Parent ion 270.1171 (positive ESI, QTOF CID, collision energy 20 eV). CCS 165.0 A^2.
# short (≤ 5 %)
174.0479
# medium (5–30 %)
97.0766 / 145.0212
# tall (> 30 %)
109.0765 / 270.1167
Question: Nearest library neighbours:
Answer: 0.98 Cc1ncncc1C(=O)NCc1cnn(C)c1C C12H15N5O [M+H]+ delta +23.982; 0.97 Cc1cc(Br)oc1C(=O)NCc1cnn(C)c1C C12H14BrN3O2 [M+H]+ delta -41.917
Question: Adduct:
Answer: [M+H]+
Question: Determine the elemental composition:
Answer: C11H13F2N5O
Question: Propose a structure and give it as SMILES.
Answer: Cc1n[nH]c(C)c1CNC(=O)c1cc(C(F)F)[nH]n1
